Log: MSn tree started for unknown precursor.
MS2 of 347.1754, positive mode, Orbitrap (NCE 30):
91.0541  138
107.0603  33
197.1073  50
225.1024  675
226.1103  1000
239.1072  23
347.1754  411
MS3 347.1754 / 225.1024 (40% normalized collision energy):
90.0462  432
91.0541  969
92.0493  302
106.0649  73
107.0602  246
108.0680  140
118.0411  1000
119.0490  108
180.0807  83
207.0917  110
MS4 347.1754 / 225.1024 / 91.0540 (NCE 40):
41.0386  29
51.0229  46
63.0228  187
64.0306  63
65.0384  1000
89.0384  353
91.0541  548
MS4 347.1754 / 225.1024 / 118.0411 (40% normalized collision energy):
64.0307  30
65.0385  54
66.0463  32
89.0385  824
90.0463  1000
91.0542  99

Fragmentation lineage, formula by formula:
C22H23N2O2+, minus C8H10O gives C14H13N2O+, minus C7H6N2O gives C7H7+
C22H23N2O2+, minus C8H10O gives C14H13N2O+, minus C6H7N2 gives C8H6O+
{"adduct": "[M+H]+", "formula": "C22H22N2O2", "smiles": "Cc1ccc(OCc2ccc(C(=O)NCc3cccnc3)cc2)cc1C"}
